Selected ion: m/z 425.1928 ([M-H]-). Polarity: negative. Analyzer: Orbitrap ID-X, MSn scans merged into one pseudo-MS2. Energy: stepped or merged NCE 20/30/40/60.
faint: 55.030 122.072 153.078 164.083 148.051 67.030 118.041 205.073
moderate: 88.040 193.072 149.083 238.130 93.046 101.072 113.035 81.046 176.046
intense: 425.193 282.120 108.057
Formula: C21H26N6O4
Rdbe: 12
Groups: carboxylic acid, amide, primary amine, benzene ring, indole, imidazole
Name: His-[D-2-ME-Trp]-Ala
Smiles: Cc1[nH]c2ccccc2c1CC(NC(=O)C(N)Cc1cnc[nH]1)C(=O)NC(C)C(=O)O
